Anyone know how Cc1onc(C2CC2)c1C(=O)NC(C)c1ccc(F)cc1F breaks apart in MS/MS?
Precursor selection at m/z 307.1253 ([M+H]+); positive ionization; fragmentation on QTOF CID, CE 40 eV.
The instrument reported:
above 30% of base peak: m/z 121.046 / 141.052 [C8H7F2+]
5-30%: m/z 101.039 / 108.045
below 5%: m/z 75.024 / 129.046
CCS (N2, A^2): 167.6
